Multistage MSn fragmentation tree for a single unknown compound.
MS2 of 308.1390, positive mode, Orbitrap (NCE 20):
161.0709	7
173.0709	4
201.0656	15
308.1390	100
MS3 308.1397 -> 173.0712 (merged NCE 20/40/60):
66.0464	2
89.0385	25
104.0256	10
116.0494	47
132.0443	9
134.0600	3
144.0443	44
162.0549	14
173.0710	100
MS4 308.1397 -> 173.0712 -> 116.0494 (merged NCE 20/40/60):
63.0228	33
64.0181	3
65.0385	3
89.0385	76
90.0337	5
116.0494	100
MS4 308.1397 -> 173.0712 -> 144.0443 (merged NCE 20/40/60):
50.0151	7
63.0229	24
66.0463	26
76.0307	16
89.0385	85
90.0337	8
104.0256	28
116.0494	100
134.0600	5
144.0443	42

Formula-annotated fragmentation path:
C18H18N3O2+ -(C8H9NO)-> C10H9N2O+ -(C2H3NO)-> C8H6N+
C18H18N3O2+ -(C8H9NO)-> C10H9N2O+ -(CH3N)-> C9H6NO+
Which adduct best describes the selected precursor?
[M+H]+
Give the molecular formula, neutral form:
C18H17N3O2
Assigned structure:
Cc1nc(OCC(=O)NCc2ccccc2)c2ccccc2n1
